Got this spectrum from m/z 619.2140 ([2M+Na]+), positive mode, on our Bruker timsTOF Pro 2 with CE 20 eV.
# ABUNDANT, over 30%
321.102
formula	C17H15FN2O2
